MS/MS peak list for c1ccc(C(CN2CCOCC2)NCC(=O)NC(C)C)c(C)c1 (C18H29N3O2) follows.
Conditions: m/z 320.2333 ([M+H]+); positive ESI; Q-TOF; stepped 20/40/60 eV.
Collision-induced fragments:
large (over 30%): m/z 204.1398 [C13H18NO+]
medium (5 to 30%): m/z 119.0860 [C9H11+] 320.2337 [C18H30N3O2+]
small (up to 5%): m/z 91.0545 [C7H7+] 100.0760 [C5H10NO+] 105.0703 [C8H9+] 115.0546 [C9H7+] 117.0705 [C9H9+] 130.0666 [C9H8N+] 131.0791 144.0813 [C10H10N+] 158.0972 [C11H12N+]
